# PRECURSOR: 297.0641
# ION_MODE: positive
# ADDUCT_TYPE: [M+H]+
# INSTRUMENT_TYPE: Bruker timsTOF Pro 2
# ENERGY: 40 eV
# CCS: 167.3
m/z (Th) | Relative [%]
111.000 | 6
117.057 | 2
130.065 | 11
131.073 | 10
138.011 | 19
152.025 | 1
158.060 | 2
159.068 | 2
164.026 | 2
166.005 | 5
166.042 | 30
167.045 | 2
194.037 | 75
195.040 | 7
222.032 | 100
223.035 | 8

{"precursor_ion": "C13H14ClN2O4+", "neutral_losses": "C2H5NO2 (glycine) to 222.032", "formula": "C13H13ClN2O4", "smiles": "O=C(O)CNC(=O)C1CCN(c2cccc(Cl)c2)C1=O"}
